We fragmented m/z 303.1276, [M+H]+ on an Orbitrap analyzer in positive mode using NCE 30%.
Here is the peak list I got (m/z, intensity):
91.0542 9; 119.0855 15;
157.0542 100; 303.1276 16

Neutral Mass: 302.1201
Formula: C15H18N4OS
Fragments: 157.0542 C5H9N4S+, 119.0855 C9H11+, 91.0542 C7H7+
Diagnostic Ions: 91.0542 = benzyl/tropylium
Smiles: CCC(C(=O)Nc1nnc2n1CCCS2)c1ccccc1
